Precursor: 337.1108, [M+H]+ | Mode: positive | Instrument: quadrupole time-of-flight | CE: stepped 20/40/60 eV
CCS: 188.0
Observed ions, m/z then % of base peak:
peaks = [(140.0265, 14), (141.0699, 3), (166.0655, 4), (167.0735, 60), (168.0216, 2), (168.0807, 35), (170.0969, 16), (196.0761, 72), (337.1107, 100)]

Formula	C20H17ClN2O
Smiles	Cc1cc(Cl)ccc1NC(=O)c1cccc(-c2ccccn2)c1C
